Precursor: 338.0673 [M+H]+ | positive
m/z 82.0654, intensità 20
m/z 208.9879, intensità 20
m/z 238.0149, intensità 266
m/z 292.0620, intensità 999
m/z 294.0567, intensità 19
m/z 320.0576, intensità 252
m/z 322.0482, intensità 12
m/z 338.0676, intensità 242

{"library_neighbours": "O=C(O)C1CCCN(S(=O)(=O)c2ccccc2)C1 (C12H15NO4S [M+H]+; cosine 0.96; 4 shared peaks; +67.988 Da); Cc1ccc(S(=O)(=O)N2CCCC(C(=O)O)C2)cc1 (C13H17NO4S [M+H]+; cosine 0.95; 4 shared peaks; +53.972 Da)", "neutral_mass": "337.0596", "candidate_formulas": "C13H14F3NO4S (+1.4 ppm), C10H16ClN5O4S (-3.3 ppm), C14H13FN3O4P (-8.2 ppm); 92 CHNOPSFCl formulas within 10 ppm", "formula": "C13H14F3NO4S", "fragments": "320.0576 C13H13F3NO3S+, 292.0620 C12H13F3NO2S+, 238.0149 C8H7F3NO2S+", "groups": "carboxylic acid, sulfonamide, benzene ring, piperidine, trifluoromethyl", "smiles": "O=C(O)C1CCN(S(=O)(=O)c2cccc(C(F)(F)F)c2)CC1", "instrument": "Bruker timsTOF Pro 2", "collision_energy": "20 eV", "ccs": "166.3"}
